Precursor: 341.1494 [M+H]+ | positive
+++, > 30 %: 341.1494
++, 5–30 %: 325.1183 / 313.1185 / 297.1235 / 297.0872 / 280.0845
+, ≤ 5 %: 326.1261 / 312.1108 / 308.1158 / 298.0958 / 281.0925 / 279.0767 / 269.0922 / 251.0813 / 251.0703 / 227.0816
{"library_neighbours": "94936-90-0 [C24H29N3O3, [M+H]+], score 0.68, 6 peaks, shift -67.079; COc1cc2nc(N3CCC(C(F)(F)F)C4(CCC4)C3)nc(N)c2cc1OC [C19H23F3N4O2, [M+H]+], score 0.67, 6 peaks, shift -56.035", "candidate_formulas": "C17H22F2N2OS (+0.1 ppm), C19H20N2O4 (-0.5 ppm), C19H26ClFS (-1.9 ppm), C13H29N2O2PS2 (+3.9 ppm); 30 CHNOPSFCl formulas within 5 ppm", "formula": "C19H20N2O4", "smiles": "CCOc1ccc(-c2[nH]ncc2-c2ccc(OC)c(OC)c2)c(O)c1", "instrument": "Orbitrap ID-X, MSn scans merged into one pseudo-MS2", "collision_energy": "stepped or merged NCE 20/40/45/60"}
